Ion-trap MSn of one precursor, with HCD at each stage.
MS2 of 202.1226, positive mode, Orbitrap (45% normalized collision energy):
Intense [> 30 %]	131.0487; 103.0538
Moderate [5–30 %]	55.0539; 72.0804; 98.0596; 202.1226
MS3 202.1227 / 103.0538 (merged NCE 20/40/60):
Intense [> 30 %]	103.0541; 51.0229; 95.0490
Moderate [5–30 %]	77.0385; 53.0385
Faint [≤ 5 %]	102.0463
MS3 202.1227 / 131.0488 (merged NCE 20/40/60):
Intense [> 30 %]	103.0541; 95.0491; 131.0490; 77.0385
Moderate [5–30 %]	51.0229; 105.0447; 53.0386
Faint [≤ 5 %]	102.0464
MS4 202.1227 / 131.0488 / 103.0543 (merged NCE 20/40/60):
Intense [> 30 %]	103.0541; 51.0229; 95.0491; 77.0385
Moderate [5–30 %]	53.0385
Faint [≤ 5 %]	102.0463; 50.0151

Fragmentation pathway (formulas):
C13H16NO+, minus C5H9NO gives C8H7+
C13H16NO+, minus C4H9N gives C9H7O+, minus CO gives C8H7+
ADDUCT: [M+H]+
FORMULA: C13H15NO
CLASS: Phenylpropanoids and polyketides > Cinnamic acids and derivatives
SMILES: O=C(C=Cc1ccccc1)N1CCCC1
NAME: 1-Cinnamoylpyrrolidine
